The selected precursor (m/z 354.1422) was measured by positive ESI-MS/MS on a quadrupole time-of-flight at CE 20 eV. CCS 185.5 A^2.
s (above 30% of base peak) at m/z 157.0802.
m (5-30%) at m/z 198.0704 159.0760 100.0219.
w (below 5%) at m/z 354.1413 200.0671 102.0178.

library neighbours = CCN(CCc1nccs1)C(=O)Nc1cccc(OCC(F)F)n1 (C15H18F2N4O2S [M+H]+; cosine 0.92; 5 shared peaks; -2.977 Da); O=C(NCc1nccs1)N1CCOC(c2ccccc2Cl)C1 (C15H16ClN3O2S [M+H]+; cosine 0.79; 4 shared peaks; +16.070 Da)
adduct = [M+H]+
formula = C15H23N5OS2
smiles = CCC(CC)c1nnc(NC(=O)N(CC)CCc2nccs2)s1
